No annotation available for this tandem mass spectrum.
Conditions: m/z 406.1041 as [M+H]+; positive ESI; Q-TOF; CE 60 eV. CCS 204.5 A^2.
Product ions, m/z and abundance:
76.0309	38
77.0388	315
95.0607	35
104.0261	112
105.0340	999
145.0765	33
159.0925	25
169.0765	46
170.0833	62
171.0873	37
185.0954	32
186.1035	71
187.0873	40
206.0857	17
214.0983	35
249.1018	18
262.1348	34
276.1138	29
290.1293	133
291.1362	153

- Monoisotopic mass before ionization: 405.0959
- m/z 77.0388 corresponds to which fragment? C6H5+
- To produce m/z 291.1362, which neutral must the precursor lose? CHF2O2S
- Formula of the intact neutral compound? C19H17F2N3O3S
- Present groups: amide, benzene ring, pyrazole
- Report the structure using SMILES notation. Cc1cc(C)n(-c2cccc(NC(=O)c3ccc(S(=O)(=O)C(F)F)cc3)c2)n1
- What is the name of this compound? 4-difluoromethanesulfonyl-N-[3-(3,5-dimethyl-1H-pyrazol-1-yl)phenyl]benzamide
